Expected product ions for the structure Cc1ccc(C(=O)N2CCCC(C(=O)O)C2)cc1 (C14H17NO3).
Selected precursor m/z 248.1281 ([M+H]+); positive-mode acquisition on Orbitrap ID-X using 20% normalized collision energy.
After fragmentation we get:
119.049:999[C8H7O+] 248.128:165[C14H18NO3+] 112.076:88[C6H10NO+] 230.118:83[C14H16NO2+] 84.081:28[C5H10N+]
